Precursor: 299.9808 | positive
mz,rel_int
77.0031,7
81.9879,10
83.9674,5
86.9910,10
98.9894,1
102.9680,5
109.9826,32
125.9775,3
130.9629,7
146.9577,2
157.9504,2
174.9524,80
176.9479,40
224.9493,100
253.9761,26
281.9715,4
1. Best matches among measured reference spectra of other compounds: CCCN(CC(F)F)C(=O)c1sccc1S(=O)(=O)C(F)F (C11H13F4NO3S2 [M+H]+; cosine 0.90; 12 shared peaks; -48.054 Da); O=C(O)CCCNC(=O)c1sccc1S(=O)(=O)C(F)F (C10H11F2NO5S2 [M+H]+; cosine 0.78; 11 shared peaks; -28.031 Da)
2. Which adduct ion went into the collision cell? [M+H]+
3. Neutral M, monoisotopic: 298.9734
4. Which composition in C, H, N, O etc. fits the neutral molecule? C8H7F2NO5S2
5. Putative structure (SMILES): O=C(O)CNC(=O)c1sccc1S(=O)(=O)C(F)F
6. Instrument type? Bruker timsTOF Pro 2
7. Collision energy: stepped 20/40/60 eV
8. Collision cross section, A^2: 154.0
